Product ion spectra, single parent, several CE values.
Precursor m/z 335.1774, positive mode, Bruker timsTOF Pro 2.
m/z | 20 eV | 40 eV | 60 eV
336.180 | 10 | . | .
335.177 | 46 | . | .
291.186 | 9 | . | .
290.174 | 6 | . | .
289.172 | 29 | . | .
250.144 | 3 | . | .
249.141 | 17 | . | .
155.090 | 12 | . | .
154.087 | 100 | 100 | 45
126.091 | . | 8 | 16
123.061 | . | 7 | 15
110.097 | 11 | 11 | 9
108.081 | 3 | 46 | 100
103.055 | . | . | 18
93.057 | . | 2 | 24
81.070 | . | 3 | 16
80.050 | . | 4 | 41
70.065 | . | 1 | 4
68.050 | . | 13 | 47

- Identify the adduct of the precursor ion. [M+H]+
- Which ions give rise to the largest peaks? 289.172 C17H22FN2O+, 249.141 C14H18FN2O+, 126.091 C7H12NO+, 123.061 C8H8F+, 110.097 C7H12N+, 108.081 C7H10N+, 93.057 C6H7N+, 81.070 C6H9+
- What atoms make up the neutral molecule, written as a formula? C18H23FN2O3
- Inferred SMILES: CN(CCc1ccc(F)cc1)C(=O)C1CCC(C(=O)O)N1C1CC1
